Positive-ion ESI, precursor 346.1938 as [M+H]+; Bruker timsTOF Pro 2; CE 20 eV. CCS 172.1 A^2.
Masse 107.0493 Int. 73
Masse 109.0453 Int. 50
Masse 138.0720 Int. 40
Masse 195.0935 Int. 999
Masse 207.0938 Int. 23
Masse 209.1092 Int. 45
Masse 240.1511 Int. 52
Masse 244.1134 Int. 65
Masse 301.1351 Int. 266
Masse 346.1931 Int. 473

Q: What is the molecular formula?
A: C19H24FN3O2
Q: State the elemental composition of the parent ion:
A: C19H25FN3O2+
Q: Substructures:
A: phenol; tertiary amine; urea; benzene ring; aryl fluoride
Q: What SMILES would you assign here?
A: CN(C)Cc1ccc(CNC(=O)N(C)Cc2ccc(O)cc2)cc1F
Q: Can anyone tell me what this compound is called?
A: 3-({4-[(dimethylamino)methyl]-3-fluorophenyl}methyl)-1-[(4-hydroxyphenyl)methyl]-1-methylurea
